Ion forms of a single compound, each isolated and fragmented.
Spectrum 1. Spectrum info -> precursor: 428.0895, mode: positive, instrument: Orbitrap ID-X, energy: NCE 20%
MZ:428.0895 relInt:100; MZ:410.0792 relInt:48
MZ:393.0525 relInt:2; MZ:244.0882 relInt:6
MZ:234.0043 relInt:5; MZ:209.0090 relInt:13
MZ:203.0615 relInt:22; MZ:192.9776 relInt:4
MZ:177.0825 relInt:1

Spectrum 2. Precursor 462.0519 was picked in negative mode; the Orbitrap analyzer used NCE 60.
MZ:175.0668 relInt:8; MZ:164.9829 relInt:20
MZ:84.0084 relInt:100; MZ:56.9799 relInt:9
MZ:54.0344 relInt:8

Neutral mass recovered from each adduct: 427.0822 from 428.0895 as [M+H]+; 427.0825 from 462.0519 as [M+Cl]-.
{"formula": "C21H18FN3O2S2", "fragments": "from the [M+H]+ precursor, 410.0792 C21H17FN3OS2+, 244.0882 C13H11FN3O+, 234.0043 C11H8NOS2+, 209.0090 C10H9OS2+, 203.0615 C11H8FN2O+", "smiles": "Cn1nc(-c2ccc(F)cc2)cc1C(=O)NCC(O)c1ccc(-c2cccs2)s1"}
